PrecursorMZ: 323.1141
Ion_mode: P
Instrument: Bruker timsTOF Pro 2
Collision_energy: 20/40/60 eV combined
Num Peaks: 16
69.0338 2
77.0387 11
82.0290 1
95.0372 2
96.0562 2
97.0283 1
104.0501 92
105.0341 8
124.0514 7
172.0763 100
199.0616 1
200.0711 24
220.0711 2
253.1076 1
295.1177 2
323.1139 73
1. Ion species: [M+H]+
2. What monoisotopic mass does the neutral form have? 322.1066
3. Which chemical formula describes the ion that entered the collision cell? C17H15N4O3+
4. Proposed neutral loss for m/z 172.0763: C6H5N3O2
5. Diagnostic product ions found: 77.0387 = phenyl
6. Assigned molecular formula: C17H14N4O3
7. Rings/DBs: 13
8. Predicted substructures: benzene ring
9. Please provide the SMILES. Cc1oc(-c2ccccc2)nc1Cc1nc(Cc2ccon2)no1
10. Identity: 5-[(5-methyl-2-phenyl-1,3-oxazol-4-yl)methyl]-3-[(1,2-oxazol-3-yl)methyl]-1,2,4-oxadiazole
